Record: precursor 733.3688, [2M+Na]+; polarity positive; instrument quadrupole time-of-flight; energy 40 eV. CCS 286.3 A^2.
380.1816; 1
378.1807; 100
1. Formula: C20H25N3O3
